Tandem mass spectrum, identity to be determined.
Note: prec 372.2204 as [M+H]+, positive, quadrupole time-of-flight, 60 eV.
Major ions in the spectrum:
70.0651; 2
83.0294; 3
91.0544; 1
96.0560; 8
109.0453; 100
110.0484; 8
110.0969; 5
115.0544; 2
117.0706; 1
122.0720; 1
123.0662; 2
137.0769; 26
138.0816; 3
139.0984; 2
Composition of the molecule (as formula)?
C20H26FN5O
Structure, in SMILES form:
CN(Cc1nccc(N)n1)C1CCN(C(=O)C(C)(C)c2ccccc2F)C1
Chemical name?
1-(3-{[(4-aminopyrimidin-2-yl)methyl](methyl)amino}pyrrolidin-1-yl)-2-(2-fluorophenyl)-2-methylpropan-1-one
